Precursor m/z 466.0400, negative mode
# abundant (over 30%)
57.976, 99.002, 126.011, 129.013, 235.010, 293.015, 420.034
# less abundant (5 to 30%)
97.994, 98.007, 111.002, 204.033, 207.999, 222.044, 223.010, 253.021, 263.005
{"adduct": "[M+HCOO]-", "formula": "C19H17Cl2N3O2S", "fragments": "420.034 C19H16Cl2N3O2S-, 293.015 C13H10ClN2O2S-, 235.010 C11H8ClN2S-, 207.999 C10H7ClNS-, 129.013 C4H5N2OS-, 126.011 C6H5ClN-, 99.002 C3H3N2S-, 57.976 CNS-", "smiles": "C(Sc1ncc(CO)n1Cc1ccc(Cl)cc1)C(=O)Nc1cccc(Cl)c1", "instrument": "Orbitrap ID-X, MSn scans merged into one pseudo-MS2", "collision_energy": "stepped or merged NCE 15/20/40/60"}
